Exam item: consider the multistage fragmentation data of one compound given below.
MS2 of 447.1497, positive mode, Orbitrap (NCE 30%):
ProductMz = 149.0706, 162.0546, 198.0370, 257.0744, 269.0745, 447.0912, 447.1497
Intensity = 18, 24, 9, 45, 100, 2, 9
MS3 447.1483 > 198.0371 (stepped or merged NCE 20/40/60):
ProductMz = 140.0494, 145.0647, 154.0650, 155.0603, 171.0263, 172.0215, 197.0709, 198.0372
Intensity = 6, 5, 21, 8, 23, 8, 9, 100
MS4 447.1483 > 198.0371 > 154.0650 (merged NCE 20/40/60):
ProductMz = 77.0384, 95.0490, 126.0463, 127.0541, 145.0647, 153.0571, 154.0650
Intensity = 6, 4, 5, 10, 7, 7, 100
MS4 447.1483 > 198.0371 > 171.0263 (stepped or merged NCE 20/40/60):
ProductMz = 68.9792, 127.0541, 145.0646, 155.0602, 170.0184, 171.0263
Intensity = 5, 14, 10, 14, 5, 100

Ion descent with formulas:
C24H23N4O3S+ -(C12H15N3O3)-> C12H8NS+ -(CS)-> C11H8N+
C24H23N4O3S+ -(C12H15N3O3)-> C12H8NS+ -(CHN)-> C11H7S+
Adduct: [M+H]+
Formula: C24H22N4O3S
Smiles: CCN1C(=O)c2cccnc2Sc2cc(CNC(=O)c3ccc(NC(C)=O)cc3)ccc21
Name: 4-ACETAMIDO-N-[(6-ETHYL-5-OXO-5,6-DIHYDROPYRIDO[2,3-B][1,5]BENZOTHIAZEPIN-9-YL)METHYL]BENZAMIDE
